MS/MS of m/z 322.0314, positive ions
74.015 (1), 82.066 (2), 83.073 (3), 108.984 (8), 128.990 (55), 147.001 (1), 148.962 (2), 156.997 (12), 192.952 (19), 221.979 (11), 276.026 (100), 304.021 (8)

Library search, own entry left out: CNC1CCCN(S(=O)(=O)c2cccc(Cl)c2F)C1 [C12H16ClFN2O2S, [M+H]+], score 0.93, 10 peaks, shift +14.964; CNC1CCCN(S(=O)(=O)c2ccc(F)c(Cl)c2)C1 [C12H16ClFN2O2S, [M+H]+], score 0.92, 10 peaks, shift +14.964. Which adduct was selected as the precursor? [M+H]+. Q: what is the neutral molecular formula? C12H13ClFNO4S. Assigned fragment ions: 276.026 C11H12ClFNO2S+, 192.952 C6H3ClFO2S+, 128.990 C6H3ClF+. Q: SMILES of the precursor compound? O=C(O)C1CCCN(S(=O)(=O)c2cc(F)cc(Cl)c2)C1. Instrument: Bruker timsTOF Pro 2. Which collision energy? 20/40/60 eV combined. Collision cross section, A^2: 163.0.
